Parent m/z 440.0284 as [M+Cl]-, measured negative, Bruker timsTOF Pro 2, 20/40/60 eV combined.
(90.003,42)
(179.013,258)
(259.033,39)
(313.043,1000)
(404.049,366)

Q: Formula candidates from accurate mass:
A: C15H20ClN3O4S2 (+1.5 ppm), C23H10F3NO3 (-5.6 ppm), C10H18ClFN5O7P (-6.5 ppm), C12H15F4N3O6S (-6.8 ppm), C11H15F4N5O3S2 (+9.3 ppm); 221 CHNOPSFCl formulas within 10 ppm
Q: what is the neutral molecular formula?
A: C15H20ClN3O4S2
Q: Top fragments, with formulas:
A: 404.049 C15H19ClN3O4S2-, 313.043 C13H14ClN2O3S-, 90.003 C2H4NOS-
Q: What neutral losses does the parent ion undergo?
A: ClH (hydrogen chloride) to 404.049
Q: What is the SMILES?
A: C(CSCC(N)=O)C(=O)Nc1ccc(Cl)c(S(=O)(=O)N2CCCC2)c1
